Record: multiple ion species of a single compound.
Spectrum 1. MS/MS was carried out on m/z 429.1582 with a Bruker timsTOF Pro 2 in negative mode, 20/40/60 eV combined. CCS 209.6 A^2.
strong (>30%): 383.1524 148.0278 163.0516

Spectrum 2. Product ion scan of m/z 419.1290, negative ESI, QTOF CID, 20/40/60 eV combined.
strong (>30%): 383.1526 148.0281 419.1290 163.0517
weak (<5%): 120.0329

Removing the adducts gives 384.1600 from 429.1582 as [M+HCOO]-, 384.1596 from 419.1290 as [M+Cl]-.
{"formula": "C20H21FN4O3", "fragments": "from the [M+HCOO]- precursor, 383.1524 C20H20FN4O3-, 163.0516 C8H7N2O2-, 148.0278 C7H4N2O2-", "name": "1-{[1-(4-fluorophenyl)pyrrolidin-3-yl]methyl}-3-(3-methyl-2-oxo-2,3-dihydro-1,3-benzoxazol-6-yl)urea", "smiles": "O=c1oc2cc(NC(=O)NCC3CCN(c4ccc(F)cc4)C3)ccc2n1C"}
